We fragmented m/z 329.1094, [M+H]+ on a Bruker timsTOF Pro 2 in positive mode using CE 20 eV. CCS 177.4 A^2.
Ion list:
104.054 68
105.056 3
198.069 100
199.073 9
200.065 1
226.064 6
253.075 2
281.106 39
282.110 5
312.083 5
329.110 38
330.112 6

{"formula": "C15H21ClN2O2S", "name": "2-amino-1-[2-(2-chlorophenyl)morpholin-4-yl]-4-(methylsulfanyl)butan-1-one", "smiles": "c1(Cl)ccccc1C1CN(C(=O)C(N)CCSC)CCO1"}
